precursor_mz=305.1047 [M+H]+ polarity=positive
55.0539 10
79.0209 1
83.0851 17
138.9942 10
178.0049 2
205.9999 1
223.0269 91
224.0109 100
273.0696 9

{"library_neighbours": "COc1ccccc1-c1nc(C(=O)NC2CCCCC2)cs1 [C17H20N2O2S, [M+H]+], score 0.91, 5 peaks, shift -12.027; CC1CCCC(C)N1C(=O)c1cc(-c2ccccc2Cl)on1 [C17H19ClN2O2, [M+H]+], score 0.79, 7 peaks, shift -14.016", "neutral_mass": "304.0979", "formula": "C16H17ClN2O2", "fragments": "223.0269 C10H8ClN2O2+; 83.0851 C6H11+; 55.0539 C4H7+", "rdbe": "9", "smiles": "O=C(NC1CCCCC1)c1cc(-c2ccccc2Cl)on1", "instrument": "Orbitrap ID-X", "collision_energy": "NCE 30"}
